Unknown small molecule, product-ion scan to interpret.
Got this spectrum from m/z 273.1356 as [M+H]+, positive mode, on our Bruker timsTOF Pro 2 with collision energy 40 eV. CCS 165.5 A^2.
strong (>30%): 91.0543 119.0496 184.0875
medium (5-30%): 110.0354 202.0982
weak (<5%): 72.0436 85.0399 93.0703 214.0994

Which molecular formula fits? C14H16N4O2. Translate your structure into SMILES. Cc1ccc(C(=O)Nc2ccn(CCC(N)=O)n2)cc1.
